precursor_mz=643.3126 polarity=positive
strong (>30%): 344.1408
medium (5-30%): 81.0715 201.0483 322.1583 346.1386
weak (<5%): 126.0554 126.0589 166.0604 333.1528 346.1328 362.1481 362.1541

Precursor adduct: [2M+H]+. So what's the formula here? C16H23N3O2S. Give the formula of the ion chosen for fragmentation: C32H47N6O4S2+. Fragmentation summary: 322.1583 C16H24N3O2S+, 166.0604 C7H8N3O2+, 81.0715 C6H9+. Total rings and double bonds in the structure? 7. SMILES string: C=CCC1(CSc2nnc(CN3CCCC3=O)o2)CCCC1. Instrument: Bruker timsTOF Pro 2. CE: 20/40/60 eV combined. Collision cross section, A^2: 243.4.
